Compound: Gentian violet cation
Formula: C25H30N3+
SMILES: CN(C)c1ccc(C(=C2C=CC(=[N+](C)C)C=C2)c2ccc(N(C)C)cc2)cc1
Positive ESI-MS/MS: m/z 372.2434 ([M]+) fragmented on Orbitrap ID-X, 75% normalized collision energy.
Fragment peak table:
134.0960:0.03
208.1116:0.05
235.1228:0.14
236.1304:0.04
251.1539:0.06
284.1438:0.05
311.1556:0.03
312.1629:0.04
313.1700:0.02
327.1863:0.04
328.1925:0.06
340.1804:0.16
341.1880:0.03
356.2119:1.00
372.2459:0.02
